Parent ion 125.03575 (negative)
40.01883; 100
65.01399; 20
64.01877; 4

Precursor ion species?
[M-H]-
Q: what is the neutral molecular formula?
C5H6N2O2
Parent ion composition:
C5H5N2O2-
Molecular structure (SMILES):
Cc1cc(C(=O)O)n[nH]1
MS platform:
Orbitrap ID-X
Energy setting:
NCE 60
